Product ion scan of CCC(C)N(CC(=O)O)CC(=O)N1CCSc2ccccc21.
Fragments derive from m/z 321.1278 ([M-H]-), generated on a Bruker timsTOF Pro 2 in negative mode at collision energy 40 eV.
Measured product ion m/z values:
ions:
  86.024: 11  # C3H4NO2-
  124.022: 8  # C6H6NS-
  134.006: 25  # C7H4NS-
  142.087: 8  # C7H12NO2-
  148.023: 6  # C8H6NS-
  150.038: 100  # C8H8NS-
Collision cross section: 188.6
